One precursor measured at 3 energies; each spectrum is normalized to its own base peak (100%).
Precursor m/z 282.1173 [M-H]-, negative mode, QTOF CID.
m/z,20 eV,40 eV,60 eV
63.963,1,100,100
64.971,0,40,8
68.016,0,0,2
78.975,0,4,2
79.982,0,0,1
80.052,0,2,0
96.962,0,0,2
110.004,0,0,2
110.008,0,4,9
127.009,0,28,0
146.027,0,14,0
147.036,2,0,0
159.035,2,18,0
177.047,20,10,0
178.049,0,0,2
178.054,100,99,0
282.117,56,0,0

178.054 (C6H12NO3S-) is most intense at low collision energy but is overtaken by 63.963 (O2S-) at high collision energy.
Formula	C14H21NO3S
Smiles	COC1CCC(NS(=O)(=O)Cc2ccccc2C)C1
